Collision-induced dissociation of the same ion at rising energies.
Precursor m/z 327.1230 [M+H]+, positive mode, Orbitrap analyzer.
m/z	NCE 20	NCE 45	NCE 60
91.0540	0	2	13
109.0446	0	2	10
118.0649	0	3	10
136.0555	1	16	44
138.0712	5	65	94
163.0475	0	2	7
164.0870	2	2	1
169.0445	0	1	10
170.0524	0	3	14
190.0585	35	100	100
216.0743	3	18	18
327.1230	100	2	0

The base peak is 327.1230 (C15H15F4N4+) when the collision energy is low and 190.0585 (C7H7F3N3+) when it is high.
Question: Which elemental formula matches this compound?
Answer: C15H14F4N4
Question: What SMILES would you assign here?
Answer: Fc1ccc(N2CCN(c3nccc(C(F)(F)F)n3)CC2)cc1
Question: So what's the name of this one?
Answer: 2-[4-(4-fluorophenyl)piperazin-1-yl]-4-(trifluoromethyl)pyrimidine
